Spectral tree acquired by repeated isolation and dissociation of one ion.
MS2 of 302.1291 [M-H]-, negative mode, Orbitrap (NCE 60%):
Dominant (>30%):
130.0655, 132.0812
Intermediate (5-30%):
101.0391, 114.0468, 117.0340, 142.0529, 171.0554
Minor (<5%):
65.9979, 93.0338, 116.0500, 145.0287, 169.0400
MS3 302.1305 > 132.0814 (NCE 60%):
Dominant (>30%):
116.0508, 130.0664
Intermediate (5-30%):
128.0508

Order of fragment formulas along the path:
C19H16N3O- -(C10H6N2O)-> C9H10N-
1. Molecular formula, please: C19H17N3O
2. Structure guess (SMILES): CC1CN(C(=O)c2cn[nH]c2-c2ccccc2)c2ccccc21
